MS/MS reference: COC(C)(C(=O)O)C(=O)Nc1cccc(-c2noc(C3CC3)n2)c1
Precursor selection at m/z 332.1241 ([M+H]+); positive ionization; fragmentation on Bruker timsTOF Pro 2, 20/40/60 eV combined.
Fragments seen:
strong (>30%): 286.119 [C15H16N3O3+] 254.093 [C14H12N3O2+] 220.109 [C11H14N3O2+] 202.098 [C11H12N3O+] 186.067 [C10H8N3O+]
medium (5-30%): 332.124 [C16H18N3O5+] 288.135 [C15H18N3O3+] 226.098 [C13H12N3O+] 218.093 [C11H12N3O2+] 203.082 188.083 [C10H10N3O+] 187.051 162.067 [C8H8N3O+] 158.072 [C9H8N3+] 103.039 [C4H7O3+] 69.034 [C4H5O+]
CCS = 184.8
